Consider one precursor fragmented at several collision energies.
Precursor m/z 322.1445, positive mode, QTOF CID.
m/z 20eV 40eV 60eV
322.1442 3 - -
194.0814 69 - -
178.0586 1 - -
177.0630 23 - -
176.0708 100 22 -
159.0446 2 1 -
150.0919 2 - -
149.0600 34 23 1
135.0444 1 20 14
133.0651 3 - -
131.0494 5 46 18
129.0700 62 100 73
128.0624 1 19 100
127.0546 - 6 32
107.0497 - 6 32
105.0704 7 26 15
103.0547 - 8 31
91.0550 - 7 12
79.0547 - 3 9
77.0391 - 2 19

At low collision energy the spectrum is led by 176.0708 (C10H10NO2+); at high energy, 128.0624 (C10H8+) takes over.
ADDUCT	[M+H]+
FRAGMENTS	194.0814 C10H12NO3+, 176.0708 C10H10NO2+, 149.0600 C9H9O2+, 135.0444 C8H7O2+, 131.0494 C9H7O+, 129.0700 C10H9+, 128.0624 C10H8+, 127.0546 C10H7+
FORMULA	C20H19NO3
SMILES	O=C(O)c1ccc(CCC(=O)N2C3CCC2c2ccccc23)cc1
